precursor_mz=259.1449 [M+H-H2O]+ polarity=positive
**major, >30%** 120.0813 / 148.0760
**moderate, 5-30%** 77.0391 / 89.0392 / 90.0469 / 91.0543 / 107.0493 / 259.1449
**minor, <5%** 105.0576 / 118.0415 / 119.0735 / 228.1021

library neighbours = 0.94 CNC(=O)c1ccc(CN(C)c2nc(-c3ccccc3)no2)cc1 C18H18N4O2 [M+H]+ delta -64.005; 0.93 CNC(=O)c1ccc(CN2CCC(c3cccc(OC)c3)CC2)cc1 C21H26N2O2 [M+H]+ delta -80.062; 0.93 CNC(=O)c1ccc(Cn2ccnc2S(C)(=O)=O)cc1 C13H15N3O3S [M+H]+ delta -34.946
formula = C15H20N2O3
fragments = 148.0760 C9H10NO+; 120.0813 C8H10N+; 118.0415 C8H6O+; 107.0493 C7H7O+; 91.0543 C7H7+; 90.0469 C7H6+; 89.0392 C7H5+; 77.0391 C6H5+
smiles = c1cc(C(=O)NC)ccc1CNC(=O)C1CC(C)(O)C1
name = 4-{[(3-hydroxy-3-methylcyclobutyl)formamido]methyl}-N-methylbenzamide
instrument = Bruker timsTOF Pro 2
collision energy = 20/40/60 eV combined
ccs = 175.6
